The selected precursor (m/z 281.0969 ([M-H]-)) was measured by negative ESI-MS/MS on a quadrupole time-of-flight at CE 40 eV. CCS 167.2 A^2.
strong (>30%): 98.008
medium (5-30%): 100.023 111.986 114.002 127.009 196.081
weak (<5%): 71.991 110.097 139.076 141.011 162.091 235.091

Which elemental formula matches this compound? C13H18N2O3S
Propose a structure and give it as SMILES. Cc1nscc1C(=O)NC1(C(=O)O)CCCCCC1
